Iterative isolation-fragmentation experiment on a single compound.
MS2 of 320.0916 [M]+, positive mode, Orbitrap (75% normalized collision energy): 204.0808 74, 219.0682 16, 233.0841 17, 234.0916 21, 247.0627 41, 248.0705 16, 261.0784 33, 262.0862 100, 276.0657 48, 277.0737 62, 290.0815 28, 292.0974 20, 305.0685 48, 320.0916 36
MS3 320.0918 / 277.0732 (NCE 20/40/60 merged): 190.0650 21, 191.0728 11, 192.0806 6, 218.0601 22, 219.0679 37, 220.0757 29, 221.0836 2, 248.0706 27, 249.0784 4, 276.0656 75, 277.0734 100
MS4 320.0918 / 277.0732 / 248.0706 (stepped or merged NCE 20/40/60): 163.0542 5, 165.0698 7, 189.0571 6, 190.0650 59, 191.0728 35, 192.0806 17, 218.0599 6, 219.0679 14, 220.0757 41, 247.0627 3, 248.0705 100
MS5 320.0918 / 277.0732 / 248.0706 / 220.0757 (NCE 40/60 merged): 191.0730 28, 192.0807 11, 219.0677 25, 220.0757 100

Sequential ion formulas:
C19H14NO4+, minus C2H3O gives C17H11NO3+, minus CHO gives C16H10NO2+, minus CO gives C15H10NO+
Neutral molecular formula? C19H14NO4+. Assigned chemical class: Alkaloids and derivatives / Protoberberine alkaloids and derivatives. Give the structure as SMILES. c1c2c(cc3c1OCO3)-c1cc3cc4c(cc3c[n+]1CC2)OCO4. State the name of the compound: Pseudocoptisine. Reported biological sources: Thalictrum przewalskii.
